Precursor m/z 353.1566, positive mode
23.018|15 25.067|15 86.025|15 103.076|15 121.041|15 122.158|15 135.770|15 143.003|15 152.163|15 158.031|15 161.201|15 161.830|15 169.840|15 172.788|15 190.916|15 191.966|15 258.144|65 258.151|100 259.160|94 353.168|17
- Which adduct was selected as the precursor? [M+H]+
- What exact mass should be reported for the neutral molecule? 352.1490
- Candidate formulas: C14H28N2O4S2 (+0.8 ppm), C16H22FN4O2P (+8.2 ppm), C10H24N8O2S2 (+8.4 ppm); 62 CHNOPSFCl formulas within 10 ppm
- Formula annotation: C14H28N2O4S2
- MS2 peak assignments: 258.151 C13H24NO2S+, 143.003 C5H5NO2S+
- Substructure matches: sulfonamide, piperidine
- What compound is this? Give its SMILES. CS(=O)(=O)NC1CCCN(S(=O)(=O)CCC2CCCCC2)C1
- Instrument: Bruker timsTOF Pro 2
- Collision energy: 20 eV
- Collision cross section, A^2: 260.6
